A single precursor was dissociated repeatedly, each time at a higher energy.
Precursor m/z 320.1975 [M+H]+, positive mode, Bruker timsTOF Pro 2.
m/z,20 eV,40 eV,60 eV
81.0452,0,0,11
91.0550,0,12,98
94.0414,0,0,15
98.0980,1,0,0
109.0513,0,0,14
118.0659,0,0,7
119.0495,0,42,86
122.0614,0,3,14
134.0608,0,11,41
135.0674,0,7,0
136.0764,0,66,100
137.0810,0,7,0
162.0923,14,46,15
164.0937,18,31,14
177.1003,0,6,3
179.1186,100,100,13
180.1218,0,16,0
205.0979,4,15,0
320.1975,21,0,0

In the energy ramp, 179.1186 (C10H15N2O+) starts as the base peak and 136.0764 (C8H10NO+) ends as it.
{"fragments": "205.0979 C11H13N2O2+; 179.1186 C10H15N2O+; 164.0937 C9H12N2O+; 162.0923 C10H12NO+; 136.0764 C8H10NO+; 134.0608 C8H8NO+; 122.0614 C7H8NO+; 119.0495 C8H7O+", "formula": "C17H25N3O3", "smiles": "CC1(C)OCCC1NC(=O)N1CCN(c2cccc(O)c2)CC1"}
